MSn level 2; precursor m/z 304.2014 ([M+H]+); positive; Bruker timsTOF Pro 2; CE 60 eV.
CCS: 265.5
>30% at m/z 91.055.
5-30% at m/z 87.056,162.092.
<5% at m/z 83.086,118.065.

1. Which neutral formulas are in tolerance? C17H25N3O2 (-1.8 ppm), C12H25F4N3O (+2.5 ppm), C10H22FN9O (+3.3 ppm), C16H30ClNO2 (-7.9 ppm); 10 CHNOPSFCl formulas within 10 ppm
2. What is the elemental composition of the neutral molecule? C17H25N3O2
3. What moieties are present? amide; urea; benzene ring
4. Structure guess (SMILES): O=C(NCCNC(=O)Cc1ccccc1)NC1CCCC1C
5. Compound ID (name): N-(2-{[(2-methylcyclopentyl)carbamoyl]amino}ethyl)-2-phenylacetamide
